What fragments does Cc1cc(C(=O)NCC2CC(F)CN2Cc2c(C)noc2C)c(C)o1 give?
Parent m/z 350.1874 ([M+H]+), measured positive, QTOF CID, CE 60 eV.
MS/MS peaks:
TALL: 123.044 [C7H7O2+] 68.049 [C4H6N+]
MEDIUM: 110.060 [C6H8NO+] 102.072 [C5H9FN+] 81.033 [C5H5O+]
SHORT: 95.049 [C6H7O+] 82.065 [C5H8N+]
Ion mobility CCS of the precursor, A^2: 181.8
